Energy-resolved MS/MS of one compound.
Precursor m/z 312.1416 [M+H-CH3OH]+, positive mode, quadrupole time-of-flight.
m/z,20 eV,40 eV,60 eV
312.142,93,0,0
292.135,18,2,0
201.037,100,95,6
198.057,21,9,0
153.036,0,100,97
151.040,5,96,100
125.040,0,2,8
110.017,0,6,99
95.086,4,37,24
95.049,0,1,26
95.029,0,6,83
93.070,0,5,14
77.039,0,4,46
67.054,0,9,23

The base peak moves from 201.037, C9H7F2O3+, at the lowest energy to 151.040, C8H7O3+, at the highest.
List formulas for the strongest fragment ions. 292.135 C16H19FNO3+, 201.037 C9H7F2O3+, 198.057 C9H9FNO3+, 151.040 C8H7O3+, 95.086 C7H11+, 95.049 C6H7O+, 93.070 C7H9+, 77.039 C6H5+. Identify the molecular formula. C17H23F2NO4. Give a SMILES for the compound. FC(F)Oc1cc(OC)ccc1C(=O)NCC1(OC)CCCCC1.
